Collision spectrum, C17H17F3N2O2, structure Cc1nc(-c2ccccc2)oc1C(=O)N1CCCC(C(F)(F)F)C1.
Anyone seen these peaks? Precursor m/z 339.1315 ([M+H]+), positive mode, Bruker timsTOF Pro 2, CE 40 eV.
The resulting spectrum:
* 77.0390:7 <C6H5+>
* 103.0547:4
* 104.0502:20
* 105.0341:53
* 117.0526:3 <C6H7F2+>
* 130.0660:9
* 132.0815:5
* 152.0689:14 <C6H9F3N+>
* 154.0846:5 <C6H11F3N+>
* 158.0607:16
* 160.0761:4 <C10H10NO+>
* 180.1000:3
* 186.0557:14 <C11H8NO2+>
* 190.0848:4
* 311.1372:6 <C16H18F3N2O+>
* 339.1321:100 <C17H18F3N2O2+>
Collision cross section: 174.6
